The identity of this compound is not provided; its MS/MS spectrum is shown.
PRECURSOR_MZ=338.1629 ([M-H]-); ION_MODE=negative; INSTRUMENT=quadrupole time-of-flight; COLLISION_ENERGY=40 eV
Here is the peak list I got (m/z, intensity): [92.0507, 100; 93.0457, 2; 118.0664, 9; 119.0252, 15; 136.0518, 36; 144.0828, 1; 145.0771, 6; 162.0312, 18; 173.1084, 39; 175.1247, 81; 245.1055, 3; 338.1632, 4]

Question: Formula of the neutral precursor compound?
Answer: C18H21N5O2
Question: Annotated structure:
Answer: NC(=O)c1ccc(NC(=O)N2CCCC(Nc3ccccc3)C2)cn1
